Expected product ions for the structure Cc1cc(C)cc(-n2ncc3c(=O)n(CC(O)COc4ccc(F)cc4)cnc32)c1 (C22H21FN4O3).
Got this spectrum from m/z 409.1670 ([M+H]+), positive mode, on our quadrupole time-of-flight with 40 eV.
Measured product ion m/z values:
123.061	42	C8H8F+
125.040	41	C7H6FO+
151.056	60	C9H8FO+
186.103	195
197.071	46
212.082	58
213.090	94
214.098	443
224.082	46
226.097	129
241.109	999	C13H13N4O+
253.108	46	C14H13N4O+
254.116	281
281.139	90	C16H17N4O+
297.134	177	C16H17N4O2+
409.167	192	C22H22FN4O3+
